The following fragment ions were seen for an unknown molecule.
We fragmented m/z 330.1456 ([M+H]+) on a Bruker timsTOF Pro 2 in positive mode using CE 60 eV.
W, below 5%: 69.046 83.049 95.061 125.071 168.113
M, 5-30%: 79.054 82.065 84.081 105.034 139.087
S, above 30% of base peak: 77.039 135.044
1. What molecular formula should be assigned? C17H19N3O4
2. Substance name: 2-(1,3-dioxaindan-5-yl)-1-[3-(3-methyl-1,2,4-oxadiazol-5-yl)piperidin-1-yl]ethan-1-one
3. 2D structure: N1(C(=O)Cc2ccc3c(c2)OCO3)CCCC(c2nc(C)no2)C1
